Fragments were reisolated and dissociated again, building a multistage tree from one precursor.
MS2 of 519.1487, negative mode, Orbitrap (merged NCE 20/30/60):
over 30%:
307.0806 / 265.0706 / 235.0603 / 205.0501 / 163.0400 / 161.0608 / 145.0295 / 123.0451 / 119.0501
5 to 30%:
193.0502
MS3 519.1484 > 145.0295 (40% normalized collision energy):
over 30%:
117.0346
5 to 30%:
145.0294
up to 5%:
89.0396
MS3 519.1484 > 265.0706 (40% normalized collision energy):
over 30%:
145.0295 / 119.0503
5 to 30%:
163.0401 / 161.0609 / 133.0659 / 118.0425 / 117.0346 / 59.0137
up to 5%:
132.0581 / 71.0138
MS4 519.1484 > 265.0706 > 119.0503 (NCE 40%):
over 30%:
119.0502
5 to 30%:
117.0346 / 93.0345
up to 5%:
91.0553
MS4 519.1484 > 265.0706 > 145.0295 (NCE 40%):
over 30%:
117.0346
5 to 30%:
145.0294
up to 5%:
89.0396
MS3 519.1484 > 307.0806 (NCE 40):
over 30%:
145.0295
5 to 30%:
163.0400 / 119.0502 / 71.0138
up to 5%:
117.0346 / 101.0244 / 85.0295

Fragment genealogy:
C25H27O12- -(C16H22O10)-> C9H5O2-
C25H27O12- -(C12H14O6)-> C13H13O6- -(C5H6O5)-> C8H7O-
C25H27O12- -(C12H14O6)-> C13H13O6- -(C4H8O4)-> C9H5O2-
C25H27O12- -(C10H12O5)-> C15H15O7-
ADDUCT: [M-H]-
FORMULA: C25H28O12
CLASS: Cinnamic acids and derivatives / Hydroxycinnamic acids and derivatives
SMILES: C=C1C(O)CC2C(C(=O)O)=COC(OC3OC(COC(=O)C=Cc4ccc(O)cc4)C(O)C(O)C3O)C12
